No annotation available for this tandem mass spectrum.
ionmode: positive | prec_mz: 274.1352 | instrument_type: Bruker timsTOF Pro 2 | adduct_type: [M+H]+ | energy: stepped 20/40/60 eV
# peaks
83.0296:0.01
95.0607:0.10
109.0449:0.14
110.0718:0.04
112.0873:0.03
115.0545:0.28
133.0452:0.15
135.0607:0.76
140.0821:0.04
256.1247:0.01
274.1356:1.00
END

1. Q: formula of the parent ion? C15H17FN3O+
2. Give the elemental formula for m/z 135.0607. C9H8F+
3. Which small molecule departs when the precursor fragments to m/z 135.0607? C6H9N3O
4. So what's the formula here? C15H16FN3O
5. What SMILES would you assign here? Cc1c(NC(=O)C2CCc3cc(F)ccc32)cnn1C
